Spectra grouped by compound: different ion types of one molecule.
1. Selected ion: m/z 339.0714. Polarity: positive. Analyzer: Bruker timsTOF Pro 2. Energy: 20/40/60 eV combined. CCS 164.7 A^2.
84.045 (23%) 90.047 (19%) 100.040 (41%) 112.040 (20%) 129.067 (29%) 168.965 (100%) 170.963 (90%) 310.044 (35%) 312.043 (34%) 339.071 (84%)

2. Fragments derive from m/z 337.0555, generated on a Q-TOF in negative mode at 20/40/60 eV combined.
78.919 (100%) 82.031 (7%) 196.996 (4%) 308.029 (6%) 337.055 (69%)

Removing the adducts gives 338.0641 from 339.0714 as [M+H]+, 338.0628 from 337.0555 as [M-H]-.
FORMULA: C15H19BrN2O2
FRAGMENTS: from the [M-H]- precursor, 308.029 C14H15BrNO2-; 196.996 C9H10Br-; 82.031 C4H4NO-; 78.919 Br-
SMILES: N1CC(C(=O)NCC(C)(C)c2cccc(Br)c2)CC1=O
NAME: N-[2-(3-bromophenyl)-2-methylpropyl]-5-oxopyrrolidine-3-carboxamide
